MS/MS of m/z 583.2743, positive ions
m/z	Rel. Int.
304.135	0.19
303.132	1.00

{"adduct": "[2M+Na]+", "formula": "C14H20N2O4", "precursor_ion": "C28H40N4NaO8+", "fragments": "303.132 C14H20N2NaO4+", "instrument": "Bruker timsTOF Pro 2", "collision_energy": "20/40/60 eV combined", "ccs": "242.9"}
